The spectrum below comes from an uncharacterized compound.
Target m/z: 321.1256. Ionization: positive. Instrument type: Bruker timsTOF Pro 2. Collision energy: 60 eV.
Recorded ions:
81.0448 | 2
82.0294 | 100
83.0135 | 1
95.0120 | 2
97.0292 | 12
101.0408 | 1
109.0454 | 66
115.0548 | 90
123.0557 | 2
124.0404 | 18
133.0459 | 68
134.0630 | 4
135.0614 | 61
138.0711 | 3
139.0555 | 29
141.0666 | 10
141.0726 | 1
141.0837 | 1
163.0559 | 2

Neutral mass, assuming [M+H]+: 321.1256 - 1.0073 = 320.1183 Da.
57 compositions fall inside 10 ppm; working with C16H17FN2O4 (+3.4 ppm; RDBE 9).
With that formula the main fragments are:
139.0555 C8H8FO+, loss of C8H10N2O3
138.0711 C8H9FN+, loss of C8H9NO4
135.0614 C9H8F+, loss of C7H10N2O4
133.0459 C9H6F+, loss of C7H12N2O4
115.0548 C9H7+, loss of C7H11FN2O4
109.0454 C7H6F+, loss of C9H12N2O4; fluorobenzyl
Proposed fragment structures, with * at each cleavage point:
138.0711 *NC(*)(C)c1cccc(F)c1
135.0614 *CC(*)(C)c1cccc(F)c1
133.0459 *CC(*)(C)c1cccc(F)c1
Conclusion: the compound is Cc1noc(C)c1C(=O)NC(C)(CC(=O)O)c1cccc(F)c1, formula C16H17FN2O4.
